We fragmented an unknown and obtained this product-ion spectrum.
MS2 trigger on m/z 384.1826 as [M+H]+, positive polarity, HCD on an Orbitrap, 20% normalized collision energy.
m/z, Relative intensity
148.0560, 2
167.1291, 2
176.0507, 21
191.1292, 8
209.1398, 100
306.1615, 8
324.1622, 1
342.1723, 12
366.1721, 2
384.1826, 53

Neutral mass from [M+H]+: 384.1826 - 1.0073 = 383.1753 Da.
Accurate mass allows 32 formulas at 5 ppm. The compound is C20H22FN5O2 (-1.1 ppm, 12 rings plus double bonds).
Fragment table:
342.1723 C18H21FN5O+, loss of ketene (C2H2O)
209.1398 C10H17N4O+, loss of C10H6FNO
191.1292 C10H15N4+, loss of C10H8FNO2
176.0507 C10H7FNO+, loss of C10H16N4O
What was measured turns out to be CC(=O)Nc1cn[nH]c1C1CCCN(C(=O)Cc2c[nH]c3cc(F)ccc23)C1, i.e. C20H22FN5O2.
